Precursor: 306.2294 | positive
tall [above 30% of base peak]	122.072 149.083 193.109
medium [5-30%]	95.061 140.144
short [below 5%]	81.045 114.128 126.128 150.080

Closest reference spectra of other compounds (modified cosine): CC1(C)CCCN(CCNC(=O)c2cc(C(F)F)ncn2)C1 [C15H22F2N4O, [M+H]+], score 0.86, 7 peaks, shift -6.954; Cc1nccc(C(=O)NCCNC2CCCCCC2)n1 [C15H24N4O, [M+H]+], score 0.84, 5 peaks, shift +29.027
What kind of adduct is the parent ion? [M+H]+
Formula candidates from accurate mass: C16H27N5O (+1.8 ppm), C16H35NS2 (+3.4 ppm), C14H32N3O2P (-3.6 ppm), C15H32ClN3O (-4.2 ppm), C15H31NO5 (+6.2 ppm); 7 CHNOPSFCl formulas within 10 ppm
Give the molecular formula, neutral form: C16H27N5O
Annotate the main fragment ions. 193.109 C9H13N4O+; 149.083 C7H9N4+; 140.144 C9H18N+; 122.072 C6H8N3+; 95.061 C5H7N2+
Enter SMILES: CCC1CCCCN1CCNC(=O)c1cc(C)nc(NC)n1
MS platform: Bruker timsTOF Pro 2
CE: 40 eV
Collision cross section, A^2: 180.2
